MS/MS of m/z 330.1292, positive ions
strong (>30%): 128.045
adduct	[M+H]+
formula	C13H19N3O7
class	Nucleosides, nucleotides, and analogues / Pyrimidine nucleosides
smiles	CC(C)C(=O)OCC1OC(n2ccc(NO)nc2=O)C(O)C1O
instrument	Orbitrap ID-X
collision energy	20% (normalized)
